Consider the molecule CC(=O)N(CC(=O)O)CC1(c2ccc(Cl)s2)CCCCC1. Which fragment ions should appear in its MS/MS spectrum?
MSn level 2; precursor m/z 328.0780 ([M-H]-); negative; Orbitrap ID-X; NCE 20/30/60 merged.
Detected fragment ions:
strong (>30%): 162.0500 [C10H10S-] 248.1103 [C14H18NOS-] 286.0663 [C13H17ClNO2S-] 328.0768 [C15H19ClNO3S-]
medium (5-30%): 86.0241 [C3H4NO2-] 177.0735 [C11H13S-]
weak (<5%): 72.0449 [C3H6NO-] 161.0422 [C10H9S-]
